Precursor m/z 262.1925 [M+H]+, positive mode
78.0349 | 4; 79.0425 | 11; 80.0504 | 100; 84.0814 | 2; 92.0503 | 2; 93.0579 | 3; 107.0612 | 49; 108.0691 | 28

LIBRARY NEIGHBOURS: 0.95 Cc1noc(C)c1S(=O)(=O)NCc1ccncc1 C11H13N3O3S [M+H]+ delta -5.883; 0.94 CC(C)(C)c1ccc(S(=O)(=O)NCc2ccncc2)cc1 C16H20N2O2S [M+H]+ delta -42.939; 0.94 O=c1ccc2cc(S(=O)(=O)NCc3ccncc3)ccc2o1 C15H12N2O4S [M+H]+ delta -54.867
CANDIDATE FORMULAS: C12H24FN3O2 (-0.1 ppm), C13H28NO2P (-2.1 ppm), C15H23N3O (+4.3 ppm), C12H27N3OS (-8.7 ppm); 5 CHNOPSFCl formulas within 10 ppm
FORMULA: C15H23N3O
FRAGMENTS: 108.0691 C6H8N2+, 107.0612 C6H7N2+, 80.0504 C5H6N+
SMILES: C1CC(NCc2ccncc2)CCN1C(=O)C(C)C
INSTRUMENT: Bruker timsTOF Pro 2
COLLISION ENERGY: 60 eV
